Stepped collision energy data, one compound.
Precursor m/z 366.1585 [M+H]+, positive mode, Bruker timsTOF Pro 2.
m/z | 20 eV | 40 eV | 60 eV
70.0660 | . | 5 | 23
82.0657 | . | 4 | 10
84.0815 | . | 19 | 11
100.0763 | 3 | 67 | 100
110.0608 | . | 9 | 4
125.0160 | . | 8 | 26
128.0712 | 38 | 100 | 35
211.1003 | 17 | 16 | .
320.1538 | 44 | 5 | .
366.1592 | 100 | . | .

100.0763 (C5H10NO+) becomes the base peak at high energy, while 366.1592 (C18H25ClN3O3+) holds that role at low energy.
formula	C18H24ClN3O3
smiles	O=C(O)C1CCCN1CC(=O)N1CCN(Cc2cccc(Cl)c2)CC1
name	(2R)-1-(2-{4-[(3-chlorophenyl)methyl]piperazin-1-yl}-2-oxoethyl)pyrrolidine-2-carboxylic acid
